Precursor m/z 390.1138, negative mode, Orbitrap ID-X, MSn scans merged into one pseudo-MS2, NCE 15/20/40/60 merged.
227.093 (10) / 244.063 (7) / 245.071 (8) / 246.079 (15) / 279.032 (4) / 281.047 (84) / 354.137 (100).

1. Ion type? [M+Cl]-
2. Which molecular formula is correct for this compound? C20H22ClN3O
3. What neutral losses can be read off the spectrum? ClH (hydrogen chloride) to 354.137
4. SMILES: CCN(CC)Cc1cc(Nc2ccnc3cc(Cl)ccc23)ccc1O
5. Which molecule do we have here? amodiaquine
